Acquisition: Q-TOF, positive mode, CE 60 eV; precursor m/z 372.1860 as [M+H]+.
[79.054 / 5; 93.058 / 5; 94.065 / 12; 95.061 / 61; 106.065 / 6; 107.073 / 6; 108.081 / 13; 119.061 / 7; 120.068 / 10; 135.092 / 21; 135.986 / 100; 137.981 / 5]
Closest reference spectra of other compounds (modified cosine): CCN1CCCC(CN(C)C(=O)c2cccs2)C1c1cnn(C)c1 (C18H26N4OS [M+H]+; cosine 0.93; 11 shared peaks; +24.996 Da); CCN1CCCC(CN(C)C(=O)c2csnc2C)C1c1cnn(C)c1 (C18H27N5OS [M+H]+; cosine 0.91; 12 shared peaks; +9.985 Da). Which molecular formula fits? C19H25N5OS. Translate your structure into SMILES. CCN1CCCC(CN(C)C(=O)c2sccc2C#N)C1c1cnn(C)c1.
